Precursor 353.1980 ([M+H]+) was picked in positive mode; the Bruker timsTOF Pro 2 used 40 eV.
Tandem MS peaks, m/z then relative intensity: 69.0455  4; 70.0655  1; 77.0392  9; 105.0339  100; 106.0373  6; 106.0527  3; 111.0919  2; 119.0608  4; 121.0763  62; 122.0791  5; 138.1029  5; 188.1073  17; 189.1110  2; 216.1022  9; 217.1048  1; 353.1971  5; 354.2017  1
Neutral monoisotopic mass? 352.1899. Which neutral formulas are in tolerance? C20H24N4O2 (+2.3 ppm), C14H26F2N4O4 (-4.2 ppm), C12H29ClN8S (-4.9 ppm), C19H28O6 (+6.1 ppm), C16H20N10 (+9.9 ppm); 40 CHNOPSFCl formulas within 10 ppm. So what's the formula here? C20H24N4O2. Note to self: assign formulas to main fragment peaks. 216.1022 C13H14NO2+; 188.1073 C12H14NO+; 121.0763 C7H9N2+; 105.0339 C7H5O+; 77.0392 C6H5+. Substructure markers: 105.0339 = benzoyl, 77.0392 = phenyl. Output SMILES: O=C(c1ccccc1)N1CCCC(C(=O)N2CCCC2c2ncc[nH]2)C1.
